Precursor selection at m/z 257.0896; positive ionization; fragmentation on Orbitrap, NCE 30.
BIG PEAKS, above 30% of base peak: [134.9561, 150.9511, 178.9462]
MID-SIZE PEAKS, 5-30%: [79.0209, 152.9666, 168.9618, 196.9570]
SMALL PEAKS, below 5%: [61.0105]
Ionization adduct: [M+Na]+
Identify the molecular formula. C12H14N2O3
Give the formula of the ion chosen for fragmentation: C12H14N2NaO3+
